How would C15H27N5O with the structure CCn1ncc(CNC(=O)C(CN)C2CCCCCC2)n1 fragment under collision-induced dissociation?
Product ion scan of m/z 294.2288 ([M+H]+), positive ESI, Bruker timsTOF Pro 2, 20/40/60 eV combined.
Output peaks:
82.040,10 C3H4N3+|110.072,100 C5H8N3+|111.117,5 C8H15+|127.098,49 C5H11N4+|139.112,11 C9H15O+|168.139,2 C10H18NO+|294.229,19 C15H28N5O+
